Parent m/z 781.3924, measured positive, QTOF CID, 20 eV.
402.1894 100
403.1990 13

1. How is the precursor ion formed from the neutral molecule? [2M+Na]+
2. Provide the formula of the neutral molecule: C21H25N5O2
3. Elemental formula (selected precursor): C42H50N10NaO4+
4. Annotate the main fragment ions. 402.1894 C21H25N5NaO2+
